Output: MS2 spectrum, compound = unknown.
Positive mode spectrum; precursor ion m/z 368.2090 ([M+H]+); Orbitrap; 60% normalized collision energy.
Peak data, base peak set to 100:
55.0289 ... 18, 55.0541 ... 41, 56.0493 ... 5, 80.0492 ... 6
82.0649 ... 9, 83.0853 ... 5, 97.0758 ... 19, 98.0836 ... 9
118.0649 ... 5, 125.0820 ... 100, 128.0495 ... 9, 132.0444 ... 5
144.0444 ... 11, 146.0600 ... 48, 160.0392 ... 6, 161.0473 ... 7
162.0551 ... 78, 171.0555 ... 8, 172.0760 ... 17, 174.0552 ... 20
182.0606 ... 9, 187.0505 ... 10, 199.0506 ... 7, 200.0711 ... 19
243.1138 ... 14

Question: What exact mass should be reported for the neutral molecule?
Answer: 367.2008
Question: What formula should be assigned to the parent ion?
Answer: C20H26N5O2+
Question: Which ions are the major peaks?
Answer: 200.0711 C12H10NO2+, 174.0552 C10H8NO2+, 172.0760 C11H10NO+, 162.0551 C9H8NO2+, 146.0600 C9H8NO+, 144.0444 C9H6NO+, 125.0820 C5H9N4+, 55.0541 C4H7+
Question: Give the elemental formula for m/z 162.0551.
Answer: C9H8NO2+
Question: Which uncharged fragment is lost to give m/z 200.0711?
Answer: C8H16N4
Question: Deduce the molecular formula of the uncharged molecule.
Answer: C20H25N5O2
Question: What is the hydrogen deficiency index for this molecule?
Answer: 11
Question: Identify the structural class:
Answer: Organoheterocyclic compounds > Quinolines and derivatives > Quinolones and derivatives
Question: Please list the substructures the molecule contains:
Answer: benzene ring, pyridine
Question: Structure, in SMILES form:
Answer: O=c1ccc2cc(OCCCCc3nnnn3C3CCCCC3)ccc2[nH]1
Question: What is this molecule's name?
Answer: 3,4-Dehydro Cilostazol
